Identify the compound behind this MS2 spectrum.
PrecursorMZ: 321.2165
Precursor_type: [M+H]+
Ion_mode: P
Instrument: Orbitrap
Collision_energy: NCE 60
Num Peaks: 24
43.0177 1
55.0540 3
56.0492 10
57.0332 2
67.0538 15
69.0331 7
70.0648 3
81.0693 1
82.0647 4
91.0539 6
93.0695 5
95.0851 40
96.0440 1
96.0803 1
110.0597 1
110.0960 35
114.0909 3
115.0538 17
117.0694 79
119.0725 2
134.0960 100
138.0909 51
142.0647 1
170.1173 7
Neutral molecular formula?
C18H28N2O3
Candidate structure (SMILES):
COC(C1CCCN1)C(C)C(=O)NC(C)C(O)c1ccccc1
Which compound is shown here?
Dap-NE
